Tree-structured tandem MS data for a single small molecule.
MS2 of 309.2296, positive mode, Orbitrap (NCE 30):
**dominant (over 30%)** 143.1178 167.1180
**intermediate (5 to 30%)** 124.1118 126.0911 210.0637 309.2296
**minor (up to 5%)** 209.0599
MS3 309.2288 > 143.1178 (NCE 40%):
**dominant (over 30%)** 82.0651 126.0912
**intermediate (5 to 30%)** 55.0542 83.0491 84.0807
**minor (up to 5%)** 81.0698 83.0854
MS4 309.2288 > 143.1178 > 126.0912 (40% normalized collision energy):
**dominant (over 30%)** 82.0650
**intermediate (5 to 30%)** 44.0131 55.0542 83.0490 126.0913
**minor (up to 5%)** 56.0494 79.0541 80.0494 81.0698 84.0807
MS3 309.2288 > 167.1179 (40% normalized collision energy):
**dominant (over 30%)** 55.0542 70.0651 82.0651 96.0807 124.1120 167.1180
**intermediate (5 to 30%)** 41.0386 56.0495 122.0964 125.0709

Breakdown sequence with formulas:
C16H29N4O2+ -(C9H14N2O)-> C7H15N2O+ -(H3N)-> C7H12NO+
C16H29N4O2+ -(C7H14N2O)-> C9H15N2O+
Ionized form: [M+H]+
What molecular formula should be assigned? C16H28N4O2
Any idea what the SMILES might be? NC(=O)CC1CCN(C(=O)NC2CCN(C3CC3)CC2)CC1
